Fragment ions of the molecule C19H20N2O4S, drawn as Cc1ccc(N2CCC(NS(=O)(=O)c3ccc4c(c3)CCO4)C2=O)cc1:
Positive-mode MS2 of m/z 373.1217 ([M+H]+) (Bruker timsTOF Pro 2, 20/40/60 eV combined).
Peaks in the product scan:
119.0498 [1.00] C8H7O+
167.0168 [0.87] C8H7O2S+
183.0118 [0.84] C8H7O3S+
373.1224 [0.52] C19H21N2O4S+
135.0448 [0.42]
91.0548 [0.41] C7H7+
302.0855 [0.08] C16H16NO3S+
120.0816 [0.06] C8H10N+
